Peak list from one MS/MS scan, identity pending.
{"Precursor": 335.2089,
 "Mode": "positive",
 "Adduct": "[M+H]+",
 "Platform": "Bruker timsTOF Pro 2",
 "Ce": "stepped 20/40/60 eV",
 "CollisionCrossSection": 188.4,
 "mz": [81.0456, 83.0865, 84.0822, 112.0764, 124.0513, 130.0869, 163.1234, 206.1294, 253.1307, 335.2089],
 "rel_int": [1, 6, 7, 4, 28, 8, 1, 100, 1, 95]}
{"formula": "C17H26N4O3", "smiles": "Cn1cc(NC(=O)N2CCC(C)(C(=O)O)C2)c(C2CCCCC2)n1", "name": "1-[(3-cyclohexyl-1-methyl-1H-pyrazol-4-yl)carbamoyl]-3-methylpyrrolidine-3-carboxylic acid"}
